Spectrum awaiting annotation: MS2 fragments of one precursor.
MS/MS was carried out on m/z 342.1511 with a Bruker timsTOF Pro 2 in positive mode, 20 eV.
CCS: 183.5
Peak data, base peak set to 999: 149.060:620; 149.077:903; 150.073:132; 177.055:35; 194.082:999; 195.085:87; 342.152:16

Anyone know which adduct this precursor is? [M+H]+. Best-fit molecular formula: C20H20FNO3. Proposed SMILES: O1CCOc2ccc(CC(=O)NC3CCCc4cc(F)ccc43)cc21.
